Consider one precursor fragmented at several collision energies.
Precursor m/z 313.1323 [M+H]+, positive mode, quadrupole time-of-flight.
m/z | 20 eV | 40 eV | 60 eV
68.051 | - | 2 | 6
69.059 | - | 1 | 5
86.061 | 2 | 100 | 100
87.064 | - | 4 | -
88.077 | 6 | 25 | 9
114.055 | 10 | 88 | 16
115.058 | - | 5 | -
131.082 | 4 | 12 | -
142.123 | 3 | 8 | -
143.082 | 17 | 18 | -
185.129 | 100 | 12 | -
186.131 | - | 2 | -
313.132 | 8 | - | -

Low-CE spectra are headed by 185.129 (C9H17N2O2+); high-CE spectra are headed by 86.061 (C4H8NO+).
1. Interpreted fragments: 185.129 C9H17N2O2+; 143.082 C6H11N2O2+; 131.082 C5H11N2O2+; 114.055 C5H8NO2+; 88.077 C4H10NO+; 86.061 C4H8NO+
2. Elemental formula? C15H21ClN2O3
3. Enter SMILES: CCC(CNC(=O)N1CCCCO1)Oc1ccccc1Cl
